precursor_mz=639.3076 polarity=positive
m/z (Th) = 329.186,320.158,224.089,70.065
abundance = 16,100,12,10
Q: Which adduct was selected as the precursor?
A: [2M+H]+
Q: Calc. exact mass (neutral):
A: 319.1496
Q: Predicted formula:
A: C17H19F2N3O
Q: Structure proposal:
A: Cc1n[nH]c(C)c1C1CCCN1C(=O)Cc1ccc(F)c(F)c1
Q: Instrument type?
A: Bruker timsTOF Pro 2
Q: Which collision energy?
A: 40 eV
Q: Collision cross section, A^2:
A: 233.9
